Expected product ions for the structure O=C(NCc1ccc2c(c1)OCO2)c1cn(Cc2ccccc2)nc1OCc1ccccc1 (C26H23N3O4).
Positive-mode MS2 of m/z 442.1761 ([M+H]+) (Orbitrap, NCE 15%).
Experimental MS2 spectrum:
LOW ABUNDANCE: [225.0912]
LESS ABUNDANT: [201.0659 [C11H9N2O2+] / 265.1336 [C17H17N2O+] / 442.1756 [C26H24N3O4+]]
ABUNDANT: [135.0439 [C8H7O2+]]
